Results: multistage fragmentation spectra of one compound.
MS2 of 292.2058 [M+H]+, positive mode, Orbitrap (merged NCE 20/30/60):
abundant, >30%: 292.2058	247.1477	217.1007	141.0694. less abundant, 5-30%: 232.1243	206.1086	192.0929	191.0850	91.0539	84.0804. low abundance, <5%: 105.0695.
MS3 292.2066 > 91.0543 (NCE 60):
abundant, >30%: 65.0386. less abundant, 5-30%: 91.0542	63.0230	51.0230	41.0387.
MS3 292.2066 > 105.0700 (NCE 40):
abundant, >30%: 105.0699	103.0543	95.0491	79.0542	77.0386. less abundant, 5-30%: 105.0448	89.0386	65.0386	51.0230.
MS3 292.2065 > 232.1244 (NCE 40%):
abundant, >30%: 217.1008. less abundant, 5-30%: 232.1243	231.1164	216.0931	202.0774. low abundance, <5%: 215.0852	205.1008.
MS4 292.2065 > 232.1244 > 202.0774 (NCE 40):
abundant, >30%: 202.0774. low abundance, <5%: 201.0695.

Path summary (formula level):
C21H26N+ -(C13H17N)-> C8H9+
C21H26N+ -(C3H10N)-> C18H16+ -(C2H6)-> C16H10+
formula	C21H25N
smiles	CN(C)CCC=C1c2ccccc2C(C)(C)c2ccccc21
name	Melitracen
